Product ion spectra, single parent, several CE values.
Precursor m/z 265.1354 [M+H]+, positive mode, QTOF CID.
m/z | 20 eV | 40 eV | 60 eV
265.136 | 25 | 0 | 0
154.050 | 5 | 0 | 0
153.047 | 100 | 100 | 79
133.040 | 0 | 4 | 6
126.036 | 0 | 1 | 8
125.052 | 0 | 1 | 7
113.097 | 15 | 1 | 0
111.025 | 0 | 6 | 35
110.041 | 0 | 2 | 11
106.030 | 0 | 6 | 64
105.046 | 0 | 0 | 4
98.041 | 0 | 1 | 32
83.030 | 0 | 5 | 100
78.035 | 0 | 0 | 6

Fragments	153.047 C7H6FN2O+; 113.097 C7H13O+; 110.041 C6H5FN+
Formula	C14H17FN2O2
Name	4-fluoro-N-(3-propyloxolan-3-yl)-1,3-benzoxazol-2-amine
Smiles	CCCC1(Nc2nc3c(F)cccc3o2)CCOC1
